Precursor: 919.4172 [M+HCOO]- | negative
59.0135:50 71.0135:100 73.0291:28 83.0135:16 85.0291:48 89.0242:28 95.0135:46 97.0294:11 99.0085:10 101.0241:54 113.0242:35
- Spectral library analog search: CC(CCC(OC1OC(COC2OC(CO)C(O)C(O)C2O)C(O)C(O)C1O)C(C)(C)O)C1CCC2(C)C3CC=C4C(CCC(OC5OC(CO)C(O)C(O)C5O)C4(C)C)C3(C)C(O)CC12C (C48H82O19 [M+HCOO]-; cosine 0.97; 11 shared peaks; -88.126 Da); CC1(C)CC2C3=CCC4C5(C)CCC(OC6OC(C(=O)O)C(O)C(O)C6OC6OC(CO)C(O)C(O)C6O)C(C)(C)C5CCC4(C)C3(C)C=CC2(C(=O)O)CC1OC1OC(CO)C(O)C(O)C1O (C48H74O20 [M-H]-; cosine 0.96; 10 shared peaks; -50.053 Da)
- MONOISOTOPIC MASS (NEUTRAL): 874.4198
- Molecular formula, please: C42H66O19
- Fingerprint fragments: 113.0242 = hexuronic-acid or hexose ring fragment; 59.0135 = acetate or sugar cross-ring ion
- Functional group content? lactone; alcohol; methoxy; glycoside
- Compound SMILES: COC1C(O)C(OC2CCC3(C)C(CCC45CCC6C7(COC(=O)C7)OC4(O)C6(C)CCC35)C2)OC(C)C1OC1OC(CO)C(OC2OC(CO)C(O)C(O)C2O)C(O)C1O
- Instrument: Orbitrap ID-X
- Which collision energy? NCE 15/20/30/60 merged
